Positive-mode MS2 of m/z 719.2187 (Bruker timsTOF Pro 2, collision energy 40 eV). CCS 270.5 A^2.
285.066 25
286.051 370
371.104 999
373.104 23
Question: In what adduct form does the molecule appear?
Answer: [2M+Na]+
Question: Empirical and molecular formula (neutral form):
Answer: C17H20N2O4S
Question: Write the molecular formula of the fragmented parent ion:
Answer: C34H40N4NaO8S2+
Question: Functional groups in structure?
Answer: carboxylic acid, amide, benzene ring, thiazole
Question: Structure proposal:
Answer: CC(C)Oc1ccc(-c2nc(C(=O)NC(C)(C)C(=O)O)cs2)cc1
Question: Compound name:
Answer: 2-methyl-2-({2-[4-(propan-2-yloxy)phenyl]-1,3-thiazol-4-yl}formamido)propanoic acid
